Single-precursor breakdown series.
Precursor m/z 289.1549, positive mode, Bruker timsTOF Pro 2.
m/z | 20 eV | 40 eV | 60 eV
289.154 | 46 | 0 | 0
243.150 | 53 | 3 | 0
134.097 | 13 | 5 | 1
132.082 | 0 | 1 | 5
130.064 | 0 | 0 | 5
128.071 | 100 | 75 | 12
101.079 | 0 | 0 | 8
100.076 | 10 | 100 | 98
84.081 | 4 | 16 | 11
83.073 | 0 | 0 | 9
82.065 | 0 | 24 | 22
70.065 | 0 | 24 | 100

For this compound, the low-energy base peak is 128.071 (C6H10NO2+) and the high-energy base peak is 70.065 (C4H8N+).
ADDUCT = [M+H]+
FRAGMENTS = 243.150 C15H19N2O+, 134.097 C9H12N+, 128.071 C6H10NO2+, 100.076 C5H10NO+, 84.081 C5H10N+, 82.065 C5H8N+, 70.065 C4H8N+
FORMULA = C16H20N2O3
SMILES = O=C(O)C1CCCN1CC(=O)N1CCc2ccccc2C1
